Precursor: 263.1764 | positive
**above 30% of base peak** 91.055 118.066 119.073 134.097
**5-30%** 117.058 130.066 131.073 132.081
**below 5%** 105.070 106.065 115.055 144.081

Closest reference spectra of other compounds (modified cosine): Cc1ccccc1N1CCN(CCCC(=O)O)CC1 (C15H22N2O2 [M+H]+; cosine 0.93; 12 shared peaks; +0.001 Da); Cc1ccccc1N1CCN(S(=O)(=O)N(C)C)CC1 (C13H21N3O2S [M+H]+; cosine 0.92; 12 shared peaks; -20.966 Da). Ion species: [M+H]+. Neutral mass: 262.1681. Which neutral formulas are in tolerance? C12H23FN2O3 (-0.6 ppm), C14H27ClO2 (-3.2 ppm), C15H22N2O2 (+3.8 ppm), C8H19FN8O (+9.7 ppm); 8 CHNOPSFCl formulas within 10 ppm. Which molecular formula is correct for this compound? C15H22N2O2. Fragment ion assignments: 134.097 C9H12N+; 118.066 C8H8N+; 91.055 C7H7+. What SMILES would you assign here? CCC(C(=O)O)N1CCN(c2ccccc2C)CC1. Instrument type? Bruker timsTOF Pro 2. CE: 60 eV.
